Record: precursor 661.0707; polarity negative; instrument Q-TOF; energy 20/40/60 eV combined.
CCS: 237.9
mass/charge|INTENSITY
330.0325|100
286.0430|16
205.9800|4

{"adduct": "[2M-H]-", "neutral_mass": "331.0394", "formula": "C12H14ClN3O4S", "precursor_ion": "C24H27Cl2N6O8S2-"}
